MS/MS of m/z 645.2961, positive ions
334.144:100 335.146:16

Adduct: [2M+Na]+
Formula: C16H22FNO4
Instrument: Bruker timsTOF Pro 2
Collision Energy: 60 eV
Ccs: 237.8
